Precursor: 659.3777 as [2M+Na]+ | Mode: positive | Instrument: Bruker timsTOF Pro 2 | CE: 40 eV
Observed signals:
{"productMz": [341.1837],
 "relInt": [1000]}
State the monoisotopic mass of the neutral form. 318.1943. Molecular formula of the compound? C18H26N2O3.
